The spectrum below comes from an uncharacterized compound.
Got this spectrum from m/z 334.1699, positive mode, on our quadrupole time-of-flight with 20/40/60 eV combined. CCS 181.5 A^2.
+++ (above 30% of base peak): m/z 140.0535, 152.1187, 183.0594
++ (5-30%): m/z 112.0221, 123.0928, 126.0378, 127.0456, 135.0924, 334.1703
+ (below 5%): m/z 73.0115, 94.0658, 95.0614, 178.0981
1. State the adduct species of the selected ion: [M+H]+
2. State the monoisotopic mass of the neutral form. 333.1623
3. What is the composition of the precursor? C16H24N5OS+
4. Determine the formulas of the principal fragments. 183.0594 C8H11N2OS+, 152.1187 C8H14N3+, 140.0535 C7H10NS+, 127.0456 C6H9NS+, 126.0378 C6H8NS+
5. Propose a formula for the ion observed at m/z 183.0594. C8H11N2OS+
6. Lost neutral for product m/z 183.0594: C8H13N3
7. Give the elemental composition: C16H23N5OS
8. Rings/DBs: 8
9. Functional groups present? urea, pyrrolidine, pyrazole, thiazole
10. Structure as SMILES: Cc1csc(C(C)CNC(=O)N2CCC(c3cnn(C)c3)C2)n1
